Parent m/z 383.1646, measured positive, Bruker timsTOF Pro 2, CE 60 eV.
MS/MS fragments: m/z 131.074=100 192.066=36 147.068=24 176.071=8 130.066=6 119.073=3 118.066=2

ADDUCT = [M+H]+
FORMULA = C18H26N2O5S
SMILES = S(=O)(=O)(c1ccc2c(c1)CCN2CC(=O)OC(C)(C)C)N1CCOCC1
